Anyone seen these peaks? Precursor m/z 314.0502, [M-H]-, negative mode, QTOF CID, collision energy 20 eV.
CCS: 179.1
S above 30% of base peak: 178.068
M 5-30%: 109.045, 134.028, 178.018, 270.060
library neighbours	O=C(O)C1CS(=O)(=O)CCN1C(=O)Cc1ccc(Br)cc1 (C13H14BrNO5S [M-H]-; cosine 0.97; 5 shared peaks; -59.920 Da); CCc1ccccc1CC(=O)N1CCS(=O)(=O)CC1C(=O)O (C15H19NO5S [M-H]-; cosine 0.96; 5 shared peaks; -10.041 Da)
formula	C13H14FNO5S
smiles	O=C(O)C1CS(=O)(=O)CCN1C(=O)Cc1ccc(F)cc1
